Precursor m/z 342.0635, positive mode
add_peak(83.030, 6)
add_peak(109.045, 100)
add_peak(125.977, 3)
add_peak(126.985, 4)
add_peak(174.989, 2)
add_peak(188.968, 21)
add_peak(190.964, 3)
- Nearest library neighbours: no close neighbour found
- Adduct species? [M+H]+
- Deduce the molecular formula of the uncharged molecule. C15H16FNO3S2
- What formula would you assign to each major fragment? 188.968 C6H5O3S2+, 109.045 C7H6F+
- Give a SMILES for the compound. CCN(Cc1cccc(F)c1)C(=O)c1sccc1S(C)(=O)=O
- Instrument: Bruker timsTOF Pro 2
- Energy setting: 40 eV
- Collision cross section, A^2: 169.8
